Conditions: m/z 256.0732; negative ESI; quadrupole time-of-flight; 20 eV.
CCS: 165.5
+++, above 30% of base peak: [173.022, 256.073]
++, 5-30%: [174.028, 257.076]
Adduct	[M-H]-
Formula	C13H11N3O3
Smiles	CC1CC1c1nc(-c2ccc3oc(=O)[nH]c3c2)no1
